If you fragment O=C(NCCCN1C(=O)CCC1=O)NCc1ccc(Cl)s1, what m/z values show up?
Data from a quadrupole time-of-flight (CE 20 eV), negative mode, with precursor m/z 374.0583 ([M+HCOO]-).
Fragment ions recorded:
110.0064 [0.388]
181.0613 [0.391]
227.9890 [0.705]
292.0749 [1.000]
328.0519 [0.911]
374.0586 [0.077]
